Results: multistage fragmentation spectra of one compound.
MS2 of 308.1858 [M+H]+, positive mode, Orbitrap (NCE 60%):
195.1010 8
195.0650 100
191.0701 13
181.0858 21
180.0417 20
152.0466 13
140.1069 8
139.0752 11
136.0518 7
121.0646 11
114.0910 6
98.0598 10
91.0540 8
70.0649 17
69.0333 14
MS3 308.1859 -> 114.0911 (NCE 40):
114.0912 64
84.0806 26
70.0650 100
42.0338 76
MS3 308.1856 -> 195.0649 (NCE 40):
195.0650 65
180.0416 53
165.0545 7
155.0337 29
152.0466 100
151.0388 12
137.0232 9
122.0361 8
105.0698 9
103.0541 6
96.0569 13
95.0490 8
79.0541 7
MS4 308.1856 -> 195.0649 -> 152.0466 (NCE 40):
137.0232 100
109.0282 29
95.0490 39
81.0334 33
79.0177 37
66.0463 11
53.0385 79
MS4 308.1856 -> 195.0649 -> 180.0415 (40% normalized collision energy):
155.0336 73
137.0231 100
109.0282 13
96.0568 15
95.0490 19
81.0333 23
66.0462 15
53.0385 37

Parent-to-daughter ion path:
C17H26NO4+ -(C11H14O3)-> C6H12NO+
C17H26NO4+ -(C7H15N)-> C10H11O4+ -(C2H3O)-> C8H8O3+
C17H26NO4+ -(C7H15N)-> C10H11O4+ -(CH3)-> C9H8O4+
Formula: C17H25NO4
Name: Buflomedil
Smiles: C1CCCN1CCCC(=O)c1c(OC)cc(OC)cc1OC
